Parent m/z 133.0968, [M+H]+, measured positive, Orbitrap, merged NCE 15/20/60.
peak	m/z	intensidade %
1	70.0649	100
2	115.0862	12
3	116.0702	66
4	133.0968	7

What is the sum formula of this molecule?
C5H12N2O2
Best-matching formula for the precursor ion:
C5H13N2O2+
Write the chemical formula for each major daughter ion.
116.0702 C5H10NO2+, 115.0862 C5H11N2O+, 70.0649 C4H8N+
Can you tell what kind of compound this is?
Organic acids and derivatives > Carboxylic acids and derivatives > Amino acids, peptides, and analogues
Groups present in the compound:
carboxylic acid; primary amine
Suggested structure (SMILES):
NCCCC(N)C(=O)O
Name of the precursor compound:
L-ornithine
List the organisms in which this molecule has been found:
Caenorhabditis elegans, Homo sapiens, Saccharomyces cerevisiae, Pinus ponderosa, among others
